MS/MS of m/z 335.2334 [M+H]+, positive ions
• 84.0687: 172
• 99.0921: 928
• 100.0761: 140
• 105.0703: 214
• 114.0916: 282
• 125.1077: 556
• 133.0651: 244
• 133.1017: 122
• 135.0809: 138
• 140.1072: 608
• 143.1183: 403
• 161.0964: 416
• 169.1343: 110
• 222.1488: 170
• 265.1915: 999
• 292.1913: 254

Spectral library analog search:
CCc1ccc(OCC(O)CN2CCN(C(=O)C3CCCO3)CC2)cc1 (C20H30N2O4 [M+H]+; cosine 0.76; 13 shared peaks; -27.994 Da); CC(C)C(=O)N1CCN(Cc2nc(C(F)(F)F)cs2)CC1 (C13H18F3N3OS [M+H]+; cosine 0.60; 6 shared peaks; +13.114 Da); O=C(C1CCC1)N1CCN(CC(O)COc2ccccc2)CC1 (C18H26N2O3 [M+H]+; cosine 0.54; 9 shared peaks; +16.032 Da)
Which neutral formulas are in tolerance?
C19H30N2O3 (+1.4 ppm), C13H31N6O2P (+4.5 ppm), C17H27FN6 (-6.0 ppm), C19H30F4 (-6.7 ppm); 16 CHNOPSFCl formulas within 10 ppm
Composition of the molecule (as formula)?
C19H30N2O3
Top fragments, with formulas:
265.1915 C15H25N2O2+; 161.0964 C11H13O+; 140.1072 C8H14NO+; 125.1077 C7H13N2+; 99.0921 C5H11N2+
What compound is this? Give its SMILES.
CC(C)C(=O)N1CCN(CC(O)COc2ccc(CC)cc2)CC1
Putative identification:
1-{4-[3-(4-ethylphenoxy)-2-hydroxypropyl]piperazin-1-yl}-2-methylpropan-1-one
Instrument:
Bruker timsTOF Pro 2
Collision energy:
40 eV
Collision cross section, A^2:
191.5
